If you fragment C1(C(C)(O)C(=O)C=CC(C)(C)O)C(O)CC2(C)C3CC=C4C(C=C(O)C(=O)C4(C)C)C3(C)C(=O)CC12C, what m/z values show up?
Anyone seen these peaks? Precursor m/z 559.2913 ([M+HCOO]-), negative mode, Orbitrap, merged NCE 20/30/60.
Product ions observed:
strong (>30%): 44.998 163.075 [C10H11O2-] 513.285 [C30H41O7-] 559.291
medium (5-30%): 59.013 121.065 [C8H9O-] 137.060 [C8H9O2-] 137.096 [C9H13O-] 203.107 [C13H15O2-] 383.222 [C24H31O4-] 453.264 [C28H37O5-] 495.275 [C30H39O6-]
